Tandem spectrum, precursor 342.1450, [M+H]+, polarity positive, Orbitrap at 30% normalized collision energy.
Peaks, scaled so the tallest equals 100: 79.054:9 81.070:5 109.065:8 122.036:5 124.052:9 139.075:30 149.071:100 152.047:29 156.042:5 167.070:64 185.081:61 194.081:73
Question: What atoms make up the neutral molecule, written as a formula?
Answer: C18H19N3O4
Question: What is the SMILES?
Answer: COc1cc(C=Nn2c(C)cc(C)c(C#N)c2=O)cc(OC)c1OC
